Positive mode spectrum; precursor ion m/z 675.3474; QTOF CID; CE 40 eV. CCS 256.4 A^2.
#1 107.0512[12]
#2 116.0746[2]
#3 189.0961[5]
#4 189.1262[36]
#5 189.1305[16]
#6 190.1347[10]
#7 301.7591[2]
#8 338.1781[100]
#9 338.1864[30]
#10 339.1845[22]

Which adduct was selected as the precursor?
[2M+H]+
Theoretical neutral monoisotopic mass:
337.1712
Best-fit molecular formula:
C18H27NO3S
Interpreted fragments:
338.1781 C18H28NO3S+, 190.1347 C13H18O+, 189.1262 C13H17O+, 107.0512 C4H11OS+
Molecular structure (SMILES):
O=S1(=O)CCCC(NCc2cccc(OC3CCCCC3)c2)C1
